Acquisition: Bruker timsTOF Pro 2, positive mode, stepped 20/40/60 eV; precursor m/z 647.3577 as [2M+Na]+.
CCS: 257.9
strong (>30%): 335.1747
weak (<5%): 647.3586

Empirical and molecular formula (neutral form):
C19H24N2O2
